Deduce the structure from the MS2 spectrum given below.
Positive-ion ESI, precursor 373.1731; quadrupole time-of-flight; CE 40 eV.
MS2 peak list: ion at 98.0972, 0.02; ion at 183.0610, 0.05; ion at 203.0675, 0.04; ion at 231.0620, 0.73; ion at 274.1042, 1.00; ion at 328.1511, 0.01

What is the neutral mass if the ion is [M+H]+? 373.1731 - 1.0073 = 372.1658 Da.
82 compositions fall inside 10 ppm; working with C21H22F2N2O2 (+2.4 ppm; RDBE 11).
Explained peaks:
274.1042 C16H14F2NO+, loss of C5H9NO
231.0620 C14H9F2O+, loss of C7H14N2O
203.0675 C13H9F2+, loss of C8H14N2O2
183.0610 C13H8F+, loss of C8H15FN2O2
Structural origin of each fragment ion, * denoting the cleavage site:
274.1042 *CCN(*)C(=O)c1ccc(-c2ccc(F)cc2C)c(F)c1
231.0620 *C(=O)c1ccc(-c2ccc(F)cc2C)c(F)c1
203.0675 *c1ccc(-c2ccc(F)cc2C)c(F)c1
It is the C21H22F2N2O2 compound drawn as Cc1cc(F)ccc1-c1ccc(C(=O)N2CCNC(=O)C2C(C)C)cc1F.
